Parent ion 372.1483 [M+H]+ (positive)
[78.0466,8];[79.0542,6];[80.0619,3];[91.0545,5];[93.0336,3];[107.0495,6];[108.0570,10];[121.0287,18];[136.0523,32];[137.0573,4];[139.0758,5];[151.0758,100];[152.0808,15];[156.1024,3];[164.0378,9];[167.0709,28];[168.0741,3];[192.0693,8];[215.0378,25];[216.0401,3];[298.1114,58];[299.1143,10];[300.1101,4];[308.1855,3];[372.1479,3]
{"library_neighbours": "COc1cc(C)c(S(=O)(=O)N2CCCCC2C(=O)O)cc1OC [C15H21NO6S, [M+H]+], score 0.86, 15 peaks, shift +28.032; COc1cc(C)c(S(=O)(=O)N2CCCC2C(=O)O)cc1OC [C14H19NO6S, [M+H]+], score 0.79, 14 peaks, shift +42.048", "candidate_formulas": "C17H25NO6S (+2.1 ppm), C13H24F2N3O5P (-3.1 ppm), C13H18F5N5O2 (+8.0 ppm), C13H27ClN3O5P (+9.0 ppm); 78 CHNOPSFCl formulas within 10 ppm", "formula": "C17H25NO6S", "groups": "ester; methoxy; sulfonamide; benzene ring; piperidine", "smiles": "CCOC(=O)C1CCCCN1S(=O)(=O)c1cc(OC)c(OC)cc1C", "instrument": "Bruker timsTOF Pro 2", "collision_energy": "stepped 20/40/60 eV", "ccs": "181.5"}
